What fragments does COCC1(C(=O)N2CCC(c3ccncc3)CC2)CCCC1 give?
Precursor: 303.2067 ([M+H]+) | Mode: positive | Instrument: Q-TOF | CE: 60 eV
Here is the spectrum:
Large, over 30%: 79.0548 / 81.0706 / 120.0812
Medium, 5 to 30%: 77.0394 / 106.0658 / 118.0658 / 130.0657 / 132.0807
